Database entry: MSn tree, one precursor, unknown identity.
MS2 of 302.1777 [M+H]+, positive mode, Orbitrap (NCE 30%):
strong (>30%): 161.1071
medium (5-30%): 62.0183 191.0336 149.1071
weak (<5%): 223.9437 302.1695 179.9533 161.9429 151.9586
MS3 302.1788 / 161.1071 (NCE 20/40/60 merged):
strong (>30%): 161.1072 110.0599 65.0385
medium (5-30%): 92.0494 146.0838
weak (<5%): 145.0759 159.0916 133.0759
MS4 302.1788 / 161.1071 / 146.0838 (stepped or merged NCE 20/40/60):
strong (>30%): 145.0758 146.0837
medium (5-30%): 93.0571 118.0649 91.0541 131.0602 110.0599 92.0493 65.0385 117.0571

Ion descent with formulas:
C16H21FN5+, minus C6H8FN3 gives C10H13N2+, minus CH3 gives C9H10N2+
formula	C16H20FN5
smiles	c1(F)c(CC)ncnc1NCc1cccnc1N1CCCC1
